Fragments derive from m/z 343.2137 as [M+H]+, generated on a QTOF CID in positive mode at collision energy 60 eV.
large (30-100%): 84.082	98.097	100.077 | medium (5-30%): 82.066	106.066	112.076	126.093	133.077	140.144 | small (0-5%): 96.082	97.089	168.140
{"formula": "C19H26N4O2", "smiles": "Cc1cc(C)nc(-c2noc(C(CC(C)C)N3CCCCC3=O)n2)c1"}
